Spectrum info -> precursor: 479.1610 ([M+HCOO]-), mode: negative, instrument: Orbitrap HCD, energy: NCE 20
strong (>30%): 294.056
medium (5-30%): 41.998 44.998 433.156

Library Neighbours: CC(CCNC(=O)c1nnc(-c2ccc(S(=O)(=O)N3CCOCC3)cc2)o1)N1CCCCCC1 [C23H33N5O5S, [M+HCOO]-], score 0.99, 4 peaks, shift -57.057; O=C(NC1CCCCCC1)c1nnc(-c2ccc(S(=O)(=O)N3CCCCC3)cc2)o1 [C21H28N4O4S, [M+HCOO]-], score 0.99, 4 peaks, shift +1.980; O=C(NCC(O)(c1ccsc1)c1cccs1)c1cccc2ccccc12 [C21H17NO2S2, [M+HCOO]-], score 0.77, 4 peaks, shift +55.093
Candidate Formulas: C20H26N4O5S (+0.9 ppm), C16H25F2N6O4P (-3.5 ppm), C16H26N4O10 (-4.8 ppm); 103 CHNOPSFCl formulas within 5 ppm
Formula: C20H26N4O5S
Diagnostic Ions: 41.998 = cyanate
Smiles: n1nc(-c2ccc(S(=O)(=O)N3CCOCC3)cc2)oc1C(=O)NC1CCC(C)CC1
Name: N-(4-METHYLCYCLOHEXYL)-5-[4-(MORPHOLINE-4-SULFONYL)PHENYL]-1,3,4-OXADIAZOLE-2-CARBOXAMIDE
